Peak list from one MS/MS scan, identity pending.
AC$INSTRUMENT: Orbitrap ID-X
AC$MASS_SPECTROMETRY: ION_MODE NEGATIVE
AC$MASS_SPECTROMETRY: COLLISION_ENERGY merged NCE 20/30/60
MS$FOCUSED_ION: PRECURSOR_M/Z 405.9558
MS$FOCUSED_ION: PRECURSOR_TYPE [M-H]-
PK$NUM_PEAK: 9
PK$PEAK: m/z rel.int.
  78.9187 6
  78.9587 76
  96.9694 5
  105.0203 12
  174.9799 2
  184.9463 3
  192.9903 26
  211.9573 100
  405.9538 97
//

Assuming [M-H]-, subtracting the adduct gives 405.9558 + 1.0073 = 406.9631 Da for the neutral.
The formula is C10H11BrN5O6P (+0.1 ppm, RDBE 8).
Product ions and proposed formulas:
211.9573 C5H3BrN5-, loss of C5H7O6P
192.9903 C5H6O6P-, loss of C5H4BrN5
96.9694 H2O4P-, loss of C10H8BrN5O2; dihydrogen phosphate
78.9587 O3P-, loss of C10H10BrN5O3; metaphosphate
78.9187 Br-, loss of C10H10N5O6P; bromide
The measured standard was 8-Br-cAMP (C10H11BrN5O6P), SMILES O1C2COP(=O)(O)OC2C(O)C1n1c(Br)nc2c(N)ncnc21.
